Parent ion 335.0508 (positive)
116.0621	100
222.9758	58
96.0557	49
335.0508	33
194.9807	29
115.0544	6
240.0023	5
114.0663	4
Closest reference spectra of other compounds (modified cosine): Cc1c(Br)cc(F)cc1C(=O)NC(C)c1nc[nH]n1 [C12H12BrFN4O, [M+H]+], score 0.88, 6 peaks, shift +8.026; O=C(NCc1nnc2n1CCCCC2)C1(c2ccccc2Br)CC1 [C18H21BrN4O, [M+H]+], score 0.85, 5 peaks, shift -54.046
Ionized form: [M+H]+
Uncharged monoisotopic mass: 334.0429
Molecular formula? C14H15BrN4O
Which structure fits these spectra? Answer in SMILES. CC(NC(=O)C1(c2cccc(Br)c2)CC1)c1ncn[nH]1
Instrument: Orbitrap ID-X
CE: 20% (normalized)
